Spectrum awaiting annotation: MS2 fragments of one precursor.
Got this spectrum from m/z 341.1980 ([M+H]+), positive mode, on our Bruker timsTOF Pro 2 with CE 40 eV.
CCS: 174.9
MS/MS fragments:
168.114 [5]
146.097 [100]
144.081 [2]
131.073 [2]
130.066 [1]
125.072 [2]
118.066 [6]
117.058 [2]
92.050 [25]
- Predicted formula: C19H24N4O2
- Candidate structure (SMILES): O1CCN(C(=O)C2(c3cccnc3)CCCC2)CC1Cn1cccn1
- Name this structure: 2-[(1H-pyrazol-1-yl)methyl]-4-[1-(pyridin-3-yl)cyclopentanecarbonyl]morpholine
